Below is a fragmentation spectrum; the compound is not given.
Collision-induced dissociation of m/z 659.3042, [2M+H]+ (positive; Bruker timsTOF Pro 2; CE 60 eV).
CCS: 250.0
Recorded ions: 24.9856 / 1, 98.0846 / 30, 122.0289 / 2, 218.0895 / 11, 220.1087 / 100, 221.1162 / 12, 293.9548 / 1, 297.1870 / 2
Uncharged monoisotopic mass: 329.1488. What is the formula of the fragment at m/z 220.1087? C11H14N3O2+. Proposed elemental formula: C16H19N5O3. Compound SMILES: CN1CCN(C(=O)c2cncc(O)c2)CC1c1nc(C2CC2)no1.
